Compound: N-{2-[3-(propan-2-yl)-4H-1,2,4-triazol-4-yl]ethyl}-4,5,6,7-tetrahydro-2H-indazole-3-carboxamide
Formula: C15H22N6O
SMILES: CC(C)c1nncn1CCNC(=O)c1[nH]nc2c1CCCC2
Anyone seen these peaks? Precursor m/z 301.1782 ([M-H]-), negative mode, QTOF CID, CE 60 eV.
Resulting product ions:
S (30-100%) | 94.041	95.050	110.073
W (0-5%) | 121.076
